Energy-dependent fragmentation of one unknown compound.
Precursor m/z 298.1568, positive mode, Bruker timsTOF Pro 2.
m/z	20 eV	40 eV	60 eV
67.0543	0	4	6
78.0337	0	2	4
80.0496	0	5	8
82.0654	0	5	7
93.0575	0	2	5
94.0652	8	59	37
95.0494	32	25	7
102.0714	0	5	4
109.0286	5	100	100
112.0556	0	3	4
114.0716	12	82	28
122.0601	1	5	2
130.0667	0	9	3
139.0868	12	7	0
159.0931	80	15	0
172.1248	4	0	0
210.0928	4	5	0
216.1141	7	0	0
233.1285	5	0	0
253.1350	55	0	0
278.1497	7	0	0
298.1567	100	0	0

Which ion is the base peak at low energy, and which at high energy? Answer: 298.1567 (C14H21FN3O3+) and 109.0286 (C6H5O2+), respectively.
- Which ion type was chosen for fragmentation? [M+H]+
- Fragment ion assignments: 253.1350 C13H18FN2O2+; 159.0931 C7H12FN2O+; 139.0868 C7H11N2O+; 114.0716 C6H9FN+; 109.0286 C6H5O2+; 94.0652 C6H8N+
- Elemental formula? C14H20FN3O3
- In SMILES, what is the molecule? Cc1ccc(C(=O)N(C)CC2CC(F)CN2CC(N)=O)o1
